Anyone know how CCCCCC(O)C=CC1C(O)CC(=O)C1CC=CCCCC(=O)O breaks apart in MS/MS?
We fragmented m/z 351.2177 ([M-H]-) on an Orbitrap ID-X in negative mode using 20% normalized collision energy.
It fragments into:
- 175.1126 | 5,
- 189.1282 | 35,
- 207.1021 | 3,
- 233.1177 | 11,
- 235.1332 | 4,
- 271.2058 | 100,
- 315.1951 | 57,
- 333.2056 | 46
